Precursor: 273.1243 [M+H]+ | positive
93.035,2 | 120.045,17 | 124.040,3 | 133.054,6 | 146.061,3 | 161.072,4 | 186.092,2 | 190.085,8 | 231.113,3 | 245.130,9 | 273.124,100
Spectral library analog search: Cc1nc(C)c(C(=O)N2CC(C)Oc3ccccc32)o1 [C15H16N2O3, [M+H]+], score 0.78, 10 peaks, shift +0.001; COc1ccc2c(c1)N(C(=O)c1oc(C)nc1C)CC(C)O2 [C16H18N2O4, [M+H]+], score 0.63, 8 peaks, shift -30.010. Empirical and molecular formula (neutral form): C15H16N2O3. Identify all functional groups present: amide; benzene ring. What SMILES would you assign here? Cc1nc(C)c(C(=O)N2c3ccccc3OCC2C)o1. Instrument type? Bruker timsTOF Pro 2. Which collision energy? stepped 20/40/60 eV. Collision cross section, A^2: 162.8.
